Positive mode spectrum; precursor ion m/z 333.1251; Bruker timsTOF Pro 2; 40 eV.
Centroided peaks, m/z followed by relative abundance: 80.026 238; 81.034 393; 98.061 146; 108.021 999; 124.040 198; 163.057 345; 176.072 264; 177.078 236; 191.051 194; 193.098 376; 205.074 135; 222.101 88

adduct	[M+H]+
formula	C17H17FN2O4
smiles	NC(=O)C1CCN(C(=O)c2ccc(COc3ccccc3F)o2)C1
